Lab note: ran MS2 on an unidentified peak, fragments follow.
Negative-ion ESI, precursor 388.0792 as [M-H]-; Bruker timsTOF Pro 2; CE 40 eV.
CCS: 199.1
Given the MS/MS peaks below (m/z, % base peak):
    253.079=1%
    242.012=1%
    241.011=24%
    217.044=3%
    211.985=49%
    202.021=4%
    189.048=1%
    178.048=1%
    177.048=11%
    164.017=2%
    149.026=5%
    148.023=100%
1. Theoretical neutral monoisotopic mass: 389.0868
2. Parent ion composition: C18H18N3O3S2-
3. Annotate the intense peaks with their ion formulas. 241.011 C9H9N2O2S2-, 211.985 C8H6NO2S2-, 148.023 C8H6NS-
4. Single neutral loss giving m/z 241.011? C9H9NO
5. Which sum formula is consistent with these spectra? C18H19N3O3S2
6. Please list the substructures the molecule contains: amide; sulfonamide; benzene ring; thiazole
7. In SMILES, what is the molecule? Cc1ccc(NC(=O)CN(C)S(=O)(=O)c2ccc3nc(C)sc3c2)cc1
